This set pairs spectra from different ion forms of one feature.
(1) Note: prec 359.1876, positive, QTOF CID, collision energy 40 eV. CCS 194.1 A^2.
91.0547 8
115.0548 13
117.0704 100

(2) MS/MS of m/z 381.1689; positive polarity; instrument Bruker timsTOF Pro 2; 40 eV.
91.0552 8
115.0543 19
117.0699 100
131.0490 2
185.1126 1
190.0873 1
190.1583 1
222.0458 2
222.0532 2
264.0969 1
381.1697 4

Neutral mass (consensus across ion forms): 358.1803 from 359.1876 as [M+H]+; 358.1797 from 381.1689 as [M+Na]+
Formula: C22H22N4O
Fragments: from the [M+Na]+ precursor, 117.0699 C9H9+, 115.0543 C9H7+, 91.0552 C7H7+
Smiles: C=Cc1ccc(Cn2c(=O)n3nc(CCCC)nc3c3ccccc32)cc1
